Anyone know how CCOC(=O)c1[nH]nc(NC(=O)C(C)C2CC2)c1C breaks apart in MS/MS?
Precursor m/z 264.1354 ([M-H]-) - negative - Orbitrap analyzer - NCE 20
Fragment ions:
**>30%** 264.1347
**5-30%** 168.0773 / 192.1136
**<5%** 140.0460 / 236.1035
